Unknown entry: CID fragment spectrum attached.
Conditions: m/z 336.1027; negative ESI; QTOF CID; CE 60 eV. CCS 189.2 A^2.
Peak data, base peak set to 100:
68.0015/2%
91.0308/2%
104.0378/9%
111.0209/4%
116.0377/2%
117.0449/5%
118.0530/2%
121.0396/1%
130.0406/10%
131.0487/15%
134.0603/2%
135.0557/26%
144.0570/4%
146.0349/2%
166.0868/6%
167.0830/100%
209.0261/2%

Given [M-H]-, one obtains M = 336.1027 + 1.0073 = 337.1100 Da.
Formula: C15H19N3O4S, +1.0 ppm, RDBE 8 (one of 67 candidates at 10 ppm).
The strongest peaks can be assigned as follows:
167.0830 C8H11N2O2-, loss of C7H7NO2S
144.0570 C8H6N3-, loss of C7H12O4S
135.0557 C7H7N2O-, loss of C8H11NO3S
130.0406 C7H4N3-, loss of C8H14O4S
117.0449 C7H5N2-, loss of C8H13NO4S
104.0378 C6H4N2-, loss of C9H14NO4S
Suggested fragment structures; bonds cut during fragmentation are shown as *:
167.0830 *c1noc(C(C)(OC)C2CC2)n1
135.0557 *c1noc(C(*)(C)C2CC2)n1
Name: N-{3-[5-(1-cyclopropyl-1-methoxyethyl)-1,2,4-oxadiazol-3-yl]phenyl}methanesulfonamide; Formula: C15H19N3O4S; SMILES: O(C)C(C)(c1nc(-c2cccc(NS(C)(=O)=O)c2)no1)C1CC1
